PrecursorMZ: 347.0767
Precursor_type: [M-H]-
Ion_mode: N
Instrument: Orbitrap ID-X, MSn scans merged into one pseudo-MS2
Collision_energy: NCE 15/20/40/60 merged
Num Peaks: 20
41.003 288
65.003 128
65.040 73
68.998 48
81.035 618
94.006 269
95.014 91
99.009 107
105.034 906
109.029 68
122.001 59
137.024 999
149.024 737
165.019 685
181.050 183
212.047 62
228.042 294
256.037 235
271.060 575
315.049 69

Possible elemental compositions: C11H9FN10O3 (-1.0 ppm), C17H16O8 (-1.6 ppm), C12H25ClO5S2 (+2.2 ppm); 59 CHNOPSFCl formulas within 5 ppm. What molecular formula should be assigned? C17H16O8. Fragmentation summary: 149.024 C8H5O3-; 137.024 C7H5O3-; 105.034 C7H5O-. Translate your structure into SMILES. c1c(C)cc(Oc2c(OC)cc(O)cc2C(=O)O)c(C(=O)OC)c1O.
